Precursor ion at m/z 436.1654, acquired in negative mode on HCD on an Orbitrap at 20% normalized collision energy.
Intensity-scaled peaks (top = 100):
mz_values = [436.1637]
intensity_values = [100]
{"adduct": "[M-H]-", "candidate_formulas": "C22H24ClN7O (-0.9 ppm), C20H34ClFNO2PS (+1.4 ppm), C19H24F5N3O3 (-2.5 ppm), C15H20F5N9O (+3.6 ppm), C20H23N9OS (-4.5 ppm); 87 CHNOPSFCl formulas within 5 ppm", "formula": "C22H24ClN7O"}
